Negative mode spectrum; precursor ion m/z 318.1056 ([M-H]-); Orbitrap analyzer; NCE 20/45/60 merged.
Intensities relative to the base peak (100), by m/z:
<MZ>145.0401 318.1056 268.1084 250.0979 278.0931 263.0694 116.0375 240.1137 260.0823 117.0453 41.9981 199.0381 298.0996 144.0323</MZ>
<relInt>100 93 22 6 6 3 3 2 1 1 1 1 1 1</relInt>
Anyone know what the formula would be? C16H15F2N3O2
Predicted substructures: amide; pyridine; piperidine
Annotated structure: O=C(c1cc2ccncc2c(=O)[nH]1)N1CCC2(CC1)CC2(F)F
